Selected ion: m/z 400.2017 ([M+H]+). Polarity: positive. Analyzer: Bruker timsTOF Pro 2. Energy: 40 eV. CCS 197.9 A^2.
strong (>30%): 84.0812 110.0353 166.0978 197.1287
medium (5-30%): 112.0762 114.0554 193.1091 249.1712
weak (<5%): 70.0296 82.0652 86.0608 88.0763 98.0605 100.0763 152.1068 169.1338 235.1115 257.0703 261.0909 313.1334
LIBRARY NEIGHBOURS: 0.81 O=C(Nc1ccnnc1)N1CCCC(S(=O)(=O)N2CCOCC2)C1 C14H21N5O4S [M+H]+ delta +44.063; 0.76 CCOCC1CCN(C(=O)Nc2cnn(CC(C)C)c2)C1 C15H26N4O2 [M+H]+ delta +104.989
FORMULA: C17H29N5O4S
FRAGMENTS: 249.1712 C13H21N4O+; 193.1091 C9H13N4O+; 166.0978 C8H12N3O+; 110.0353 C4H4N3O+; 84.0812 C5H10N+
NAME: N-[1-(2-methylpropyl)-1H-pyrazol-4-yl]-3-(morpholine-4-sulfonyl)piperidine-1-carboxamide
SMILES: CC(C)Cn1cc(NC(=O)N2CCCC(S(=O)(=O)N3CCOCC3)C2)cn1
